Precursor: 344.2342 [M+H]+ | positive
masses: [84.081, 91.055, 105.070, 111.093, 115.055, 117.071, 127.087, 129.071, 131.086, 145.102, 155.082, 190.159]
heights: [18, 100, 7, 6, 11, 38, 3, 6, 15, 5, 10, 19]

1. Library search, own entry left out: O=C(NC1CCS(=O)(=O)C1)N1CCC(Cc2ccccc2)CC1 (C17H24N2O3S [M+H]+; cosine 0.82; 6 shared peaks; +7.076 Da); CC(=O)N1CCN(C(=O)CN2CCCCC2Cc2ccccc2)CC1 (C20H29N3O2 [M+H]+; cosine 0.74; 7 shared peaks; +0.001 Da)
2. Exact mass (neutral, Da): 343.2260
3. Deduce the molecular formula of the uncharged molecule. C20H29N3O2
4. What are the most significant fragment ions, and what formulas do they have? 190.159 C13H20N+; 117.071 C9H9+; 91.055 C7H7+
5. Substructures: lactam; urea; benzene ring; piperidine
6. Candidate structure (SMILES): O=C1NCCCCC1NC(=O)N1CCC(CCc2ccccc2)CC1
7. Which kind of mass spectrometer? Bruker timsTOF Pro 2
8. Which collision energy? 60 eV
9. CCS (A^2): 192.2
